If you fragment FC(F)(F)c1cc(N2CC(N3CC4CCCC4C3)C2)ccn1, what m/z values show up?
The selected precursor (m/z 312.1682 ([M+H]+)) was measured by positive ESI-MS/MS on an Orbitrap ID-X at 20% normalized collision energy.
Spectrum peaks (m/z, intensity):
# m/z;intensité;attribution
112.1118;0.02;C7H14N+
124.1119;0.13;C8H14N+
138.1275;0.12;C9H16N+
175.0479;0.04;C7H6F3N2+
201.0634;0.03;C9H8F3N2+
312.1682;1.00;C16H21F3N3+
